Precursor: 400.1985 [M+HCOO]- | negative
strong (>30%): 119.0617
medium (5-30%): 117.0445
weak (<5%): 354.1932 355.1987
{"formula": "C19H25N5O2", "precursor_ion": "C20H26N5O4-", "fragments": "355.1987 C19H25N5O2-, 119.0617 C7H7N2-, 117.0445 C7H5N2-", "smiles": "Cc1nn(C)c(C)c1C1OCCC1CNC(=O)c1cncnc1C1CC1", "instrument": "Bruker timsTOF Pro 2", "collision_energy": "40 eV", "ccs": "194.3"}
